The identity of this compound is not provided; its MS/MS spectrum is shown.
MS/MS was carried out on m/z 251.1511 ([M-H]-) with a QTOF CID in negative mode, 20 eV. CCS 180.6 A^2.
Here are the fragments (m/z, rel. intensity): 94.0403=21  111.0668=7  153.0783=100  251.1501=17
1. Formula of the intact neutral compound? C12H20N4O2
2. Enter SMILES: O=C(CC1(O)CCCCC1)NC(C)c1nc[nH]n1
